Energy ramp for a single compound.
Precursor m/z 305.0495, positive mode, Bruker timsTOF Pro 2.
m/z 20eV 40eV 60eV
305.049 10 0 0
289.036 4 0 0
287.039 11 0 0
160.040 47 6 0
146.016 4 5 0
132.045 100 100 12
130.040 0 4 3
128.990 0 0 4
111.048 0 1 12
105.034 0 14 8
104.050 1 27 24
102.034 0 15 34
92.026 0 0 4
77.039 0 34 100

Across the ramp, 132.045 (C8H6NO+) is the base peak at the low end and 77.039 (C6H5+) at the high end.
Ion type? [M+H]+. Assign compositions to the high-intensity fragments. 287.039 C15H9ClFN2O+, 160.040 C9H6NO2+, 132.045 C8H6NO+, 111.048 C6H6FN+, 104.050 C7H6N+, 102.034 C7H4N+, 77.039 C6H5+. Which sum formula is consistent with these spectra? C15H10ClFN2O2. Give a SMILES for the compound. O=C(Cc1noc2ccccc12)Nc1ccc(Cl)c(F)c1.
